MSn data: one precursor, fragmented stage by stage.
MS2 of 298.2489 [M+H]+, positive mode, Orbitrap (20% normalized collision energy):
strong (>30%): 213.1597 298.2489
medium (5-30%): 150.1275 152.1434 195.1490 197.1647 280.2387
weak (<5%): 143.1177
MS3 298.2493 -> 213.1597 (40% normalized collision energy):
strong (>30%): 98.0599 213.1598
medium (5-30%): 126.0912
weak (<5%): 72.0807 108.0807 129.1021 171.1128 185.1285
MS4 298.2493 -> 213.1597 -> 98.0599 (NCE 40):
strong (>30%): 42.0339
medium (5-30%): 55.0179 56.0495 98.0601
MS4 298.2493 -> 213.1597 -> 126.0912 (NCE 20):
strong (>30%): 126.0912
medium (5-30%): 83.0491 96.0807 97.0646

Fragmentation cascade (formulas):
C16H32N3O2+ -(C5H11N)-> C11H21N2O2+ -(C6H13NO)-> C5H8NO+
C16H32N3O2+ -(C5H11N)-> C11H21N2O2+ -(C4H9NO)-> C7H12NO+
Formula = C16H31N3O2
Smiles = C1CC(O)(CN2CCCCC2)CCN1CC(=O)NC(C)C
